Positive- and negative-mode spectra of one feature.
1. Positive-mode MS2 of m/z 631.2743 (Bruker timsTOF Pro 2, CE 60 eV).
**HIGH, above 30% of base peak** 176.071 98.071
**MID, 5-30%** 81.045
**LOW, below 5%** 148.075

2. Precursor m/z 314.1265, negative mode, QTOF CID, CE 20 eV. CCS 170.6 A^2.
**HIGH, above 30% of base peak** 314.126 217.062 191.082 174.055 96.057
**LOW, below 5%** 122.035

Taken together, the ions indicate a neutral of 315.1335 from 631.2743 as [2M+H]+, 315.1338 from 314.1265 as [M-H]-.
Formula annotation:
C15H17N5O3
Fragment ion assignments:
from the [2M+H]+ precursor, 176.071 C10H10NO2+; 98.071 C4H8N3+; 81.045 C4H5N2+
Deduced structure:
CC(NC(=O)NCc1cc[nH]n1)c1ccc2c(c1)NC(=O)CO2
